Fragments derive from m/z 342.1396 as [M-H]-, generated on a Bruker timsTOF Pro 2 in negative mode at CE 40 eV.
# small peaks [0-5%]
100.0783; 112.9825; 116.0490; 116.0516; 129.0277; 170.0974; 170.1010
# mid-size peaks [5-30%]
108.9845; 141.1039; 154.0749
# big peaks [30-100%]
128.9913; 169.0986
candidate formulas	C16H23ClFN3O2 (+1.7 ppm), C19H22ClN3O (+5.1 ppm), C10H26N5O4PS (+7.5 ppm), C12H27FN3O3PS (-7.6 ppm); 48 CHNOPSFCl formulas within 10 ppm
formula	C16H23ClFN3O2
fragments	169.0986 C8H13N2O2-; 141.1039 C7H13N2O-; 128.9913 C6H3ClF-; 108.9845 C6H2Cl-
rdbe	6
groups	amide, urea, benzene ring, aryl fluoride, aryl chloride
smiles	CCC(C)NC(=O)C(C)NC(=O)N(C)Cc1ccc(Cl)c(F)c1
